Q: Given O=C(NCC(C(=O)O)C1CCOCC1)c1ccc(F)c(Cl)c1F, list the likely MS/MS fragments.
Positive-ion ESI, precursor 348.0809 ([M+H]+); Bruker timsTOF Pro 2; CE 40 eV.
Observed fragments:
67.054=15
77.041=7
91.055=4
95.050=100
95.084=7
97.066=12
103.054=4
111.082=8
133.063=6
139.077=4
149.081=4
165.070=6
174.977=51
Collision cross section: 174.6
